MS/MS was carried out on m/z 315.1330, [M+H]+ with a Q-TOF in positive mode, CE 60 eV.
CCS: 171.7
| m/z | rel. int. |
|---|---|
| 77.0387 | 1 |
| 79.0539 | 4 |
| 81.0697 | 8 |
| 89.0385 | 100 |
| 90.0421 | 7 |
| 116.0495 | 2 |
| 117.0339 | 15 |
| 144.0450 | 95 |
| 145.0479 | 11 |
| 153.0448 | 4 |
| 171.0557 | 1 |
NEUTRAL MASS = 314.1267
FORMULA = C17H18N2O4
SMILES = O=C(NC1CCCC(C(=O)O)C1)c1cc2ccccc2c(=O)[nH]1
